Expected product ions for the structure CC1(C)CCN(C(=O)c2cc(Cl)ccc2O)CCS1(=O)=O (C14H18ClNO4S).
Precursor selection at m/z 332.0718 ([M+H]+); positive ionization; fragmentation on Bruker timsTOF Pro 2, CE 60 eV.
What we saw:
99.000 999 C5H4Cl+
154.990 894 C7H4ClO2+
126.995 587 C6H4ClO+
72.985 227
104.017 197 C3H6NOS+
122.027 68 C3H8NO2S+
92.017 25 C2H6NOS+
Collision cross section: 172.2
